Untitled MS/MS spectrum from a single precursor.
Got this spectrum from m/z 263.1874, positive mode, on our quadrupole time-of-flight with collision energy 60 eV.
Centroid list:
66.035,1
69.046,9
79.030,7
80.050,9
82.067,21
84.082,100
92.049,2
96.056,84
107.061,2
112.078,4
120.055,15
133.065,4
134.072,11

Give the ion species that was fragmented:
[M+H]+
MolecularFormula:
C14H22N4O
Structure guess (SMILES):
n1ccncc1NC1CCN(C(=O)CC(C)C)CC1
What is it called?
3-methyl-1-{4-[(pyrazin-2-yl)amino]piperidin-1-yl}butan-1-one
